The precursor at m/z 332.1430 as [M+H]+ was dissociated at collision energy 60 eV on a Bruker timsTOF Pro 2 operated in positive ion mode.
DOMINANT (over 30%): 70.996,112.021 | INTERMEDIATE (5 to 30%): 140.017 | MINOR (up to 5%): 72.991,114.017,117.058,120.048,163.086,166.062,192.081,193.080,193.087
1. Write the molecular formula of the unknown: C17H21N3O2S
2. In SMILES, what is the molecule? COc1ccccc1N1CCN(C(=O)c2sc(C)nc2C)CC1
